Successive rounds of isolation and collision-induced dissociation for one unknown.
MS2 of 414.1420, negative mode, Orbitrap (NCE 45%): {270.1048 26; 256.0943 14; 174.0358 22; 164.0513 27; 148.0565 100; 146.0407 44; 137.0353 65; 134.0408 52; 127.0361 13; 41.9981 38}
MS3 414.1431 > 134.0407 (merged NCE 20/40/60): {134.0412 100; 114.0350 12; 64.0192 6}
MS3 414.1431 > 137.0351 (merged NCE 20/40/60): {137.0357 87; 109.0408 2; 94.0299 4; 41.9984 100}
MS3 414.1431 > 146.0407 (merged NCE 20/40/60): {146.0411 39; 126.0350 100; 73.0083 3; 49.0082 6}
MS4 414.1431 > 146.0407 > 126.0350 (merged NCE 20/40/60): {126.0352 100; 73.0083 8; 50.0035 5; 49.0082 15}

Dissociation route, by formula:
C22H19F3N3O2- -(C14H14F2N2O2)-> C8H5FN-
C22H19F3N3O2- -(C16H14F3N)-> C6H5N2O2-
C22H19F3N3O2- -(C13H14F2N2O2)-> C9H5FN- -(FH)-> C9H4N-
adduct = [M-H]-
formula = C22H20F3N3O2
smiles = c1(F)cc(F)ccc1CN1CCCC(NC(=O)Cc2c[nH]c3ccc(F)cc23)C1=O
